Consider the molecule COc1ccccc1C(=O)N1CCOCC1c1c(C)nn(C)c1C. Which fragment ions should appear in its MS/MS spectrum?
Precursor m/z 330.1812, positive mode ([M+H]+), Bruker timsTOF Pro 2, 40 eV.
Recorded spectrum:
- +++, over 30%: 135.0448
- ++, 5 to 30%: 153.1030; 134.0607; 178.0869; 77.0394
- +, up to 5%: 107.0500; 163.0634
